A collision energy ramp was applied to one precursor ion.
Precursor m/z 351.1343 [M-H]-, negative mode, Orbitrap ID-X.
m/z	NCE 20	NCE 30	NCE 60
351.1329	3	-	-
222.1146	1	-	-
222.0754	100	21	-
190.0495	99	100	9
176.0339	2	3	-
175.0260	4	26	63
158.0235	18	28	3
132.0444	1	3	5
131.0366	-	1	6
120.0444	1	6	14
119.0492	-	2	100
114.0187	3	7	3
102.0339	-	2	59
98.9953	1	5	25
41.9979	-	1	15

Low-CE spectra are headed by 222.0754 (C11H12NO4-); high-CE spectra are headed by 119.0492 (C8H7O-).
Q: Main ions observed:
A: 222.0754 C11H12NO4-, 190.0495 C10H8NO3-, 158.0235 C9H4NO2-, 120.0444 C7H6NO-, 119.0492 C8H7O-, 102.0339 C7H4N-, 41.9979 CNO-
Q: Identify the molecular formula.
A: C20H20N2O4
Q: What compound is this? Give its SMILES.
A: COC(=O)C(Cc1c[nH]c2ccccc12)NC(=O)c1ccccc1OC
